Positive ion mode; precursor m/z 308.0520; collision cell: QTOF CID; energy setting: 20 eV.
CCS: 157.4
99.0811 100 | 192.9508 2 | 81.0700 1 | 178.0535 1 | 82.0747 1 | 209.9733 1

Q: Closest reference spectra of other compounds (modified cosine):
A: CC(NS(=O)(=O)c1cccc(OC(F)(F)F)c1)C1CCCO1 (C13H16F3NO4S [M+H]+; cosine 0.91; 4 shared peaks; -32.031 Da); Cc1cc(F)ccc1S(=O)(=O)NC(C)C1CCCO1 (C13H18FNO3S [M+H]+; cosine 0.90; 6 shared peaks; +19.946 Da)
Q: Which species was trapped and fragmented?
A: [M+H]+
Q: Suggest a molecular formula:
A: C12H15ClFNO3S
Q: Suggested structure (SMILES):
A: CC(NS(=O)(=O)c1c(F)cccc1Cl)C1CCCO1
Q: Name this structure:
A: 2-chloro-6-fluoro-N-[1-(oxolan-2-yl)ethyl]benzene-1-sulfonamide
